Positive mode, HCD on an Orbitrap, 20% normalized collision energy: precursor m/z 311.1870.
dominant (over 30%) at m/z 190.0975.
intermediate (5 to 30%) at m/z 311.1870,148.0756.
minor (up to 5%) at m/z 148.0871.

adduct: [M+H]+
neutral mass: 310.1794
candidate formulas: C10H24ClFN8 (+0.2 ppm), C15H31FOS2 (-1.0 ppm), C18H22N4O (+1.2 ppm), C17H27ClN2O (-4.7 ppm); 11 CHNOPSFCl formulas within 5 ppm
formula: C18H22N4O
fragments: 190.0975 C10H12N3O+, 148.0756 C9H10NO+
smiles: Cc1ccc(N(C)C(=O)N2CCN(c3ccccn3)CC2)cc1
